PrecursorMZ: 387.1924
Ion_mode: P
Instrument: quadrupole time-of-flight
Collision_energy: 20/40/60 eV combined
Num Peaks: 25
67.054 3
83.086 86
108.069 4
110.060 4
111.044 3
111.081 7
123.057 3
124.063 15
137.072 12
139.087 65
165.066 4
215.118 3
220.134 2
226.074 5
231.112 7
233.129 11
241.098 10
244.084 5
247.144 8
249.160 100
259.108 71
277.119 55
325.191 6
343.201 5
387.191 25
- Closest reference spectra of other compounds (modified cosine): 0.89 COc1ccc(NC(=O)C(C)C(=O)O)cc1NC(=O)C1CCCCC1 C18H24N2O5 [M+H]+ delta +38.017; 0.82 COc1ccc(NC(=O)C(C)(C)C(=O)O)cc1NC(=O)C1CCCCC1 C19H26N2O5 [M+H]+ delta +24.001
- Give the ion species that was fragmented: [M+H]+
- Candidate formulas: C21H26N2O5 (+2.5 ppm), C13H30N4O7S (+4.2 ppm), C15H31ClN2O7 (+8.1 ppm), C24H28ClFO (+10.0 ppm); 86 CHNOPSFCl formulas within 10 ppm
- Anyone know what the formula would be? C21H26N2O5
- Can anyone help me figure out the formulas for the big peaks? 259.108 C14H15N2O3+; 249.160 C14H21N2O2+; 83.086 C6H11+
- Enter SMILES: COc1ccc(NC(=O)C2(C(=O)O)CC=CC2)cc1NC(=O)C1CCCCC1
